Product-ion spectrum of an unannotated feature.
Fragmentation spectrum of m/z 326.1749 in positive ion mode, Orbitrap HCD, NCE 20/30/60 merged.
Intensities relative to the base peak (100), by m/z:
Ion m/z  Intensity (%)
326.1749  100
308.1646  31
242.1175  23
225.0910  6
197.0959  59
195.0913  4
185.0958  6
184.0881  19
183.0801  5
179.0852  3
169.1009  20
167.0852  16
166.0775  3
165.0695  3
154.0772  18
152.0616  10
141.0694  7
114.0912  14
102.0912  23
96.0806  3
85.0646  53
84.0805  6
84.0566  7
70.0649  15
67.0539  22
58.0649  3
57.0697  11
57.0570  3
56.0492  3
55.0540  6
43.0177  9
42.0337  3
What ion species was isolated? [M+H]+
Based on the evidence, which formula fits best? C20H23NO3
What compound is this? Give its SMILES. Cc1ccc(-c2ccc(OCC(=O)NCC3CCCO3)cc2)cc1
